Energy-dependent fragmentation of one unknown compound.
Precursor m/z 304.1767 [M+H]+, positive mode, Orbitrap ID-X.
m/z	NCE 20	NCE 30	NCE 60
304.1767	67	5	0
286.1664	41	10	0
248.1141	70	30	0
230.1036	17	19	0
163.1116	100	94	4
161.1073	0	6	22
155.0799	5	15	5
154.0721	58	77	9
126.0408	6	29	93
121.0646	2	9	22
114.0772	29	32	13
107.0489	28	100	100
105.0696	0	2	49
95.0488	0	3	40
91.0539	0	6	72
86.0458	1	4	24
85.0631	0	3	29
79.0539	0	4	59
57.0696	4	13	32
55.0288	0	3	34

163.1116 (C11H15O+) is most intense at low collision energy but is overtaken by 107.0489 (C7H7O+) at high collision energy.
Key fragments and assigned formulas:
286.1664 C15H20N5O+, 248.1141 C11H14N5O2+, 230.1036 C11H12N5O+, 163.1116 C11H15O+, 155.0799 C5H9N5O+, 154.0721 C5H8N5O+, 126.0408 C3H4N5O+, 121.0646 C8H9O+
What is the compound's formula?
C15H21N5O2
Give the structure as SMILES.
CCC(C)c1ccc(OCC(=O)Nc2nnn(CC)n2)cc1
